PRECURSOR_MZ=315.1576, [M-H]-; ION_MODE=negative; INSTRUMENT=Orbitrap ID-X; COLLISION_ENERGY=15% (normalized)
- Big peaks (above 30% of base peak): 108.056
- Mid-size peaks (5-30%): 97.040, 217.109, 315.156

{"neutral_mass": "316.1648", "candidate_formulas": "C15H20N6O2 (+0.3 ppm), C10H20F4N6O (+4.4 ppm), C14H24N2O6 (+4.6 ppm); 15 CHNOPSFCl formulas within 5 ppm", "formula": "C15H20N6O2", "smiles": "Cc1ncc(NC(=O)NC2CCCC2Oc2cnn(C)c2)cn1"}
